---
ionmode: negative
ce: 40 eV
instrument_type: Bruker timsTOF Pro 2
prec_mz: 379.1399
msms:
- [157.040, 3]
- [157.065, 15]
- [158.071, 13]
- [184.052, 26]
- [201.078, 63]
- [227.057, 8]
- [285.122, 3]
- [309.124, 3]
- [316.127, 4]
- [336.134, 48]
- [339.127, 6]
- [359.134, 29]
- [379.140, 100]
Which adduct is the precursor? [M-H]-. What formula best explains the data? C18H19F3N4O2. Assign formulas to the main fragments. 359.134 C18H17F2N4O2-, 336.134 C17H17F3N3O-, 201.078 C10H9N4O-, 184.052 C10H6N3O-, 157.065 C11H9O-. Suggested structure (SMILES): NC(=O)c1ccn(-c2ccc(NC(=O)C3CCC(C(F)(F)F)CC3)cc2)n1.
